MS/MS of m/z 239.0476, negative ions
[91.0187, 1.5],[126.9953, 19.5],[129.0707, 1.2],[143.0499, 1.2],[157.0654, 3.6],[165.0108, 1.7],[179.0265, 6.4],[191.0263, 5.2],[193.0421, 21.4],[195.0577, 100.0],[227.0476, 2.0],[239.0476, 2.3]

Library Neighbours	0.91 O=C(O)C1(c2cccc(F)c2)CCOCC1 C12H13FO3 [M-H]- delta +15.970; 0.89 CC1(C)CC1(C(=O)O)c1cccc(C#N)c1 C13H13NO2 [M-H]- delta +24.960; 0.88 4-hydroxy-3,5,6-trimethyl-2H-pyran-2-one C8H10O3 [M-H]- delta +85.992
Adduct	[M-H]-
Candidate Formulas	C10H15ClF2S (-1.0 ppm), C11H13O4P (-1.1 ppm), C12H13ClO3 (-1.9 ppm), C6H14ClN4O2P (+2.4 ppm), C7H10F2N2O5 (-3.8 ppm); 11 CHNOPSFCl formulas within 5 ppm
Formula	C12H13ClO3
Smiles	O=C(O)C1(c2cccc(Cl)c2)CCOCC1
Instrument	Orbitrap ID-X, MSn scans merged into one pseudo-MS2
Collision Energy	stepped or merged NCE 15/20/40/60
